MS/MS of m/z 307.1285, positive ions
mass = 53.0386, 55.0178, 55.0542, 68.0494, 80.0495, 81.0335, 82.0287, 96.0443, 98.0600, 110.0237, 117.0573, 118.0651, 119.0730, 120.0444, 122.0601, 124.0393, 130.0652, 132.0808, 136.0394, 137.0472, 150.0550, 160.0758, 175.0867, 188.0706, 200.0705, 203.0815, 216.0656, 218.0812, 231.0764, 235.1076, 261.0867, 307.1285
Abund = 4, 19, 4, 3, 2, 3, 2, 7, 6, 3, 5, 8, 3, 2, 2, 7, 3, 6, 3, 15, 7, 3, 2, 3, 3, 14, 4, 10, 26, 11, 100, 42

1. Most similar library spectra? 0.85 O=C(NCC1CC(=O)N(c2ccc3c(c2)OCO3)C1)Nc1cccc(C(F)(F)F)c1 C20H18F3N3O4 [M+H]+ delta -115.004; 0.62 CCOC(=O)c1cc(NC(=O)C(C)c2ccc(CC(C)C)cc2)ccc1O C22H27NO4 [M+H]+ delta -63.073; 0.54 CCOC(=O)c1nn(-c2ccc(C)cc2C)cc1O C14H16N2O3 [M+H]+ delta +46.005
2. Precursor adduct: [M+H]+
3. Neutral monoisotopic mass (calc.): 306.1216
4. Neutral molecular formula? C15H18N2O5
5. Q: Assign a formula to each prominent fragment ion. 261.0867 C13H13N2O4+, 231.0764 C12H11N2O3+, 203.0815 C11H11N2O2+, 137.0472 C7H7NO2+, 55.0178 C3H3O+
6. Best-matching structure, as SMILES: CCOC(=O)NCC1CC(=O)N(c2ccc3c(c2)OCO3)C1
7. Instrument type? Orbitrap ID-X, MSn scans merged into one pseudo-MS2
8. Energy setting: merged NCE 20/30/40/60
